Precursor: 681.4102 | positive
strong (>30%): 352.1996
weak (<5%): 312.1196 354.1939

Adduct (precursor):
[2M+Na]+
Which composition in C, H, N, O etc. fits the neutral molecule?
C19H27N3O2
Index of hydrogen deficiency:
8
Which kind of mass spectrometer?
Bruker timsTOF Pro 2
CE:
stepped 20/40/60 eV
CCS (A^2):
256.5
